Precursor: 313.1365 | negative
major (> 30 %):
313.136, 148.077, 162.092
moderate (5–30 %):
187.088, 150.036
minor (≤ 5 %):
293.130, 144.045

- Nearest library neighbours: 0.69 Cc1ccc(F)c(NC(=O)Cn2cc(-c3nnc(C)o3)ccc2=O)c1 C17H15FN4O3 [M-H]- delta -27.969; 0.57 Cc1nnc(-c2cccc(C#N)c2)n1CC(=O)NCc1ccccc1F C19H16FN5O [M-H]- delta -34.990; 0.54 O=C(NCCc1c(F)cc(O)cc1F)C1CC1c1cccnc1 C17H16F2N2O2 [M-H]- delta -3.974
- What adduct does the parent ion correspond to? [M-H]-
- Monoisotopic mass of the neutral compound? 314.1431
- Elemental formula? C18H19FN2O2
- Which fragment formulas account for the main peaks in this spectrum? 187.088 C11H11N2O-; 162.092 C10H12NO-; 148.077 C9H10NO-
- What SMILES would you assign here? O=C(COc1ccnc2c1CCCC2)NCc1ccccc1F
- Instrument: Orbitrap ID-X
- Energy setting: NCE 20%
